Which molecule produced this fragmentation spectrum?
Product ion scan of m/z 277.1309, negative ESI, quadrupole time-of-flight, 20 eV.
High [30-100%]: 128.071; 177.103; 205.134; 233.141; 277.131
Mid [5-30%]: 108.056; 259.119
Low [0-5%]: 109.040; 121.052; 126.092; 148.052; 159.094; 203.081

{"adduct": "[M-H]-", "neutral_mass": "278.1379", "precursor_ion": "C13H17N4O3-", "fragments": "233.141 C12H17N4O-; 128.071 C6H10NO2-; 108.056 C5H6N3-", "neutral_losses": "CO2 (carbon dioxide) to 233.141", "formula": "C13H18N4O3", "rdbe": "7", "groups": "carboxylic acid; amide; piperidine", "name": "1-[2-(4-cyclopropyl-1H-1,2,3-triazol-1-yl)acetyl]piperidine-2-carboxylic acid", "smiles": "O=C(O)C1CCCCN1C(=O)Cn1cc(C2CC2)nn1"}
